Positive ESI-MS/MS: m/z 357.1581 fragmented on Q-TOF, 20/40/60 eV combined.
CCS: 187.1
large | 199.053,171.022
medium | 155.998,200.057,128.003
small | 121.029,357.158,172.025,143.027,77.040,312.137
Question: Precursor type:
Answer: [M+H]+
Question: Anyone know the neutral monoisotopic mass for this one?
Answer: 356.1503
Question: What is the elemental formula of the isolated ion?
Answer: C17H26ClN2O4+
Question: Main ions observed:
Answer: 171.022 C8H8ClO2+, 155.998 C7H5ClO2+, 128.003 C6H5ClO+, 121.029 C7H5O2+
Question: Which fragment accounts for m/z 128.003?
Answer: C6H5ClO+
Question: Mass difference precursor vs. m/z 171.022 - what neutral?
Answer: C9H18N2O2
Question: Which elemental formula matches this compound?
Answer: C17H25ClN2O4
Question: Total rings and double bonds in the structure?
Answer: 6
Question: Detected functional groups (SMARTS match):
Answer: amide, methoxy, tertiary amine, benzene ring, pyrrolidine, aryl chloride
Question: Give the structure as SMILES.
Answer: CCOc1cc(CN2CCCC2(COC)C(N)=O)cc(Cl)c1OC
